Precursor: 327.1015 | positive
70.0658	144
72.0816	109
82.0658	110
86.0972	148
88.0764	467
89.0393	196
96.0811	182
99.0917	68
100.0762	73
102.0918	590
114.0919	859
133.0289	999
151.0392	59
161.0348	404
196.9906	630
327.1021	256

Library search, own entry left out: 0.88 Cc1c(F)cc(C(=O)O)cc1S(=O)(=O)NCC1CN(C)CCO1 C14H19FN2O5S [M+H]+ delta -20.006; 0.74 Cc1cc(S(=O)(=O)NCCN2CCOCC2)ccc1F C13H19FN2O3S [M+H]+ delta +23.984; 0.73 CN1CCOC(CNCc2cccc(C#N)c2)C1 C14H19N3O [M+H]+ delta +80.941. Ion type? [M+H]+. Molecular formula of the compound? C14H18N2O5S. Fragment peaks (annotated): 196.9906 C8H5O4S+; 133.0289 C8H5O2+; 114.0919 C6H12NO+. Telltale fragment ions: 100.0762 = methylene-morpholinium. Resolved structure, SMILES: c1(S(=O)(=O)NCC2CN(C)CCO2)ccc2c(c1)C(=O)OC2. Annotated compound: N-[(4-methylmorpholin-2-yl)methyl]-3-oxo-1,3-dihydro-2-benzofuran-5-sulfonamide. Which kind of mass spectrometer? Bruker timsTOF Pro 2. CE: 40 eV. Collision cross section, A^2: 167.7.
